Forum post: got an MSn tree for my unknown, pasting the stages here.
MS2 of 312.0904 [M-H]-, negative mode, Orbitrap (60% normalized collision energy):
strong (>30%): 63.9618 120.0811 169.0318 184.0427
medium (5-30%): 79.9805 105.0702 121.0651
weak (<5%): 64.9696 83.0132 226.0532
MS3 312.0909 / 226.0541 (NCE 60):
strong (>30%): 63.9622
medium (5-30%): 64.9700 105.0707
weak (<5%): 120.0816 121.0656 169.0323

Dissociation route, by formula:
C14H18NO5S-, minus C4H6O2 gives C10H12NO3S-
FORMULA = C14H19NO5S
SMILES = Cc1ccc(S(=O)(=O)N2CCOC(CC(=O)O)C2)cc1C
